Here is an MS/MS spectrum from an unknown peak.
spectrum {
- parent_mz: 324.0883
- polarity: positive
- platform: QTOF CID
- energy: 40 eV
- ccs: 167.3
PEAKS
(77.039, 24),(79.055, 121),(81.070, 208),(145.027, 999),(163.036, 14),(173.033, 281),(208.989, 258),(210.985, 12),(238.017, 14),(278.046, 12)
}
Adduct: [M+H]+
Formula: C13H16F3NO3S
Smiles: O=S(=O)(NCCC1CCCO1)c1ccc(C(F)(F)F)cc1
